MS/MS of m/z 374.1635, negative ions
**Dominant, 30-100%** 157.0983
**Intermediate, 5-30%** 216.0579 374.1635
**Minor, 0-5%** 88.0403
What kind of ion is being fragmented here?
[M-H]-
Possible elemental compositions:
C18H22FN5O3 (+0.3 ppm), C20H26ClN3O2 (-1.5 ppm), C10H29N7O4S2 (-3.9 ppm); 36 CHNOPSFCl formulas within 5 ppm
Chemical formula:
C18H22FN5O3
Fragment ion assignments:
216.0579 C11H7FN3O-; 157.0983 C7H13N2O2-; 88.0403 C3H6NO2-
Going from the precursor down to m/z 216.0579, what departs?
C7H14N2O2
Connectivity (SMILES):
COCC(=O)N1CCN(C(=O)NCc2ccc(-n3ccnc3)c(F)c2)CC1
Instrument:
Orbitrap ID-X
Energy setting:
20% (normalized)
